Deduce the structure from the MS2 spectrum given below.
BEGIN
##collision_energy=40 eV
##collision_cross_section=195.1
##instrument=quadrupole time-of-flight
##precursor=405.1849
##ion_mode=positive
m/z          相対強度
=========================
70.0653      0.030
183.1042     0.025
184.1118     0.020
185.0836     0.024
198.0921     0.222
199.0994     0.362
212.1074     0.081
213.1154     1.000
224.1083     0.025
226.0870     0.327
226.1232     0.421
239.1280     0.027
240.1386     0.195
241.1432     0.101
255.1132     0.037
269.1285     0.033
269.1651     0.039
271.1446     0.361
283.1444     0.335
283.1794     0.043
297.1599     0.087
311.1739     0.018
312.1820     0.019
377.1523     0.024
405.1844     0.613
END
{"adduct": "[M+H]+", "neutral_mass": "404.1770", "precursor_ion": "C21H29N2O4S+", "fragments": "283.1444 C17H19N2O2+; 271.1446 C16H19N2O2+; 226.0870 C14H12NO2+", "formula": "C21H28N2O4S", "rdbe": "9", "groups": "amide, methoxy, benzene ring, pyridine", "smiles": "CCN(C(=O)c1cc(C2CC2)nc2ccc(OC)cc12)C(C)CS(=O)(=O)CC", "name": "2-cyclopropyl-N-[1-(ethanesulfonyl)propan-2-yl]-N-ethyl-6-methoxyquinoline-4-carboxamide"}
